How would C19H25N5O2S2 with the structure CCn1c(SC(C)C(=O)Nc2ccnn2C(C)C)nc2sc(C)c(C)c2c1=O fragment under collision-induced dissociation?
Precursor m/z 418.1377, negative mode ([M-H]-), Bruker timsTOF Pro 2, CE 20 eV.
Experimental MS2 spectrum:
INTENSE (>30%)	223.055	239.032 [C10H11N2OS2-]	330.141
MODERATE (5-30%)	418.139 [C19H24N5O2S2-]
Ion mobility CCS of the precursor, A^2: 208.0
